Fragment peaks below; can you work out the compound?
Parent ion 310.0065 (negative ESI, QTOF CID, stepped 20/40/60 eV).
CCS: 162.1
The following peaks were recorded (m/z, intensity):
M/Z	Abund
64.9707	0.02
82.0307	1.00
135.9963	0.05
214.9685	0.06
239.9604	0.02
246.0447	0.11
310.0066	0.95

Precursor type [M-H]-; M(neutral) = 310.0065 + 1.0073 = 311.0138 Da.
formula_candidates=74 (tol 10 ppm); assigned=C12H10ClN3O3S; error=+2.0 ppm; rdbe=9
Main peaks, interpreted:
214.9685 C7H4ClN2O2S-, loss of C5H5NO
135.9963 C7H3ClN-, loss of C5H6N2O3S
82.0307 C4H4NO-, loss of C8H5ClN2O2S
Putative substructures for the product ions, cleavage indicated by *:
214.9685 *NS(=O)(=O)c1cccc(Cl)c1C#N
135.9963 *c1cccc(Cl)c1C#N
82.0307 *c1ncc(C)o1
What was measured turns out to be Cc1cnc(CNS(=O)(=O)c2cccc(Cl)c2C#N)o1, i.e. C12H10ClN3O3S.
